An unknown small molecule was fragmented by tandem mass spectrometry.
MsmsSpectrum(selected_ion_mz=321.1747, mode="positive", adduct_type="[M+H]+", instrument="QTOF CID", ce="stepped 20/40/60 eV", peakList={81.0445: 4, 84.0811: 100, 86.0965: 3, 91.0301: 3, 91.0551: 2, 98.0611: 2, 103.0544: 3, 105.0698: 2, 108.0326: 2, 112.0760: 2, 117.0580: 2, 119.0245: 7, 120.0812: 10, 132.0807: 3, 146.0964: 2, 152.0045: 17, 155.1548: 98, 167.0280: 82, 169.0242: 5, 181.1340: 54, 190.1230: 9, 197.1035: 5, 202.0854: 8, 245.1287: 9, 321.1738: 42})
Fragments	181.1340 C10H17N2O+; 167.0280 C7H7N2OS+; 155.1548 C9H19N2+; 152.0045 C6H4N2OS+; 84.0811 C5H10N+
Formula	C16H24N4OS
Groups	tertiary amine; urea; thioether; pyridine; pyrrolidine
Smiles	CSc1cc(NC(=O)N2CCC(CN3CCCC3)C2)ccn1
Name	N-[2-(methylsulfanyl)pyridin-4-yl]-3-[(pyrrolidin-1-yl)methyl]pyrrolidine-1-carboxamide
